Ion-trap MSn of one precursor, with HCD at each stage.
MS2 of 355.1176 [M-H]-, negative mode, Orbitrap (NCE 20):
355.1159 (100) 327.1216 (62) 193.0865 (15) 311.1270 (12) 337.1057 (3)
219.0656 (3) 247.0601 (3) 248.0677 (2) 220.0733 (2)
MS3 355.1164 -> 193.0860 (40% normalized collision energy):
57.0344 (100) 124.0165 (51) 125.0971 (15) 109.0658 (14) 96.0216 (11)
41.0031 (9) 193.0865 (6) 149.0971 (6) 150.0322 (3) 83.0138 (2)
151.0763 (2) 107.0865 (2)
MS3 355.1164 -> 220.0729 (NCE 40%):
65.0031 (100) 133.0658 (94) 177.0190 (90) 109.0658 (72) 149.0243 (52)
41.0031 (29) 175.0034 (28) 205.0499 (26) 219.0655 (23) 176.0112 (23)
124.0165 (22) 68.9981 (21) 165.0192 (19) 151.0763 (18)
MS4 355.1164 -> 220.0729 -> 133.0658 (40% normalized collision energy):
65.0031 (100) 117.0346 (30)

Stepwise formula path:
C20H19O6- -(C9H6O3)-> C11H13O3-
C20H19O6- -(C8H7O2)-> C12H12O4- -(C3H3O3)-> C9H9O-
- What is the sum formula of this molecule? C20H20O6
- Proposed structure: OC1C(=O)c2c(O)cc(O)c(CC=C(C)C)c2OC1c1ccc(O)cc1
- Best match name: (2S,3S)-3,5,7-Trihydroxy-2-(4-hydroxyphenyl)-8-(3-methylbut-2-enyl)-2,3-dihydrochromen-4-one
